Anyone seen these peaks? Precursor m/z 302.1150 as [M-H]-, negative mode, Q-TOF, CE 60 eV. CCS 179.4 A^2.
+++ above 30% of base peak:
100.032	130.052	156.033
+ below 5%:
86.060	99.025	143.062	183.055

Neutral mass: 303.1219
Annotation, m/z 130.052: C5H8NO3-
Empirical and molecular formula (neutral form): C15H17N3O4
Which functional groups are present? carboxylic acid, amide, benzene ring, morpholine, pyrazole
In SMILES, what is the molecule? Cn1nc(CC(=O)N2CCOCC2C(=O)O)c2ccccc21
